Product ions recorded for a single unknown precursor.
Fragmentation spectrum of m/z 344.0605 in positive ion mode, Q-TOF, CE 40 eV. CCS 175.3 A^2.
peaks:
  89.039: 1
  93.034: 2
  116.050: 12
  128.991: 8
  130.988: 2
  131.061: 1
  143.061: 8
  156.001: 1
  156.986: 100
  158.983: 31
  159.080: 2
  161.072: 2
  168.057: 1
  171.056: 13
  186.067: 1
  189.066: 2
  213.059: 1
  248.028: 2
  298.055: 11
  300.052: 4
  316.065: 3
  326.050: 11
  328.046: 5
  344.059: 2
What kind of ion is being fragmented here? [M+H]+
Molecular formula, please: C17H11ClFN3O2
Best-matching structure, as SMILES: O=C(Nc1cccc(Oc2cnccn2)c1)c1cc(Cl)ccc1F
